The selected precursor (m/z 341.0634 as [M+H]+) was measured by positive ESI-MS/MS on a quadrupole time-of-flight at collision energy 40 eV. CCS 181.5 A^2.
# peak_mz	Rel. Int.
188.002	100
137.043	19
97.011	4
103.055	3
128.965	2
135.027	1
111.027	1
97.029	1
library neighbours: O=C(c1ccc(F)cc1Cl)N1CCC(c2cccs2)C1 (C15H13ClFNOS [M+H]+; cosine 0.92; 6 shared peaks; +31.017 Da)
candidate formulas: C14H16N2O4S2 (+2.9 ppm), C10H20F3O3PS2 (+5.2 ppm), C9H8F4N6O4 (+5.3 ppm), C18H8N6S (+8.8 ppm); 120 CHNOPSFCl formulas within 10 ppm
formula: C14H16N2O4S2
fragments: 188.002 C6H6NO4S+; 137.043 C8H9S+; 97.011 C5H5S+
smiles: Cc1oc(S(N)(=O)=O)cc1C(=O)N1CCc2sccc2C1C
name: 5-methyl-4-{4-methyl-4H,5H,6H,7H-thieno[3,2-c]pyridine-5-carbonyl}furan-2-sulfonamide
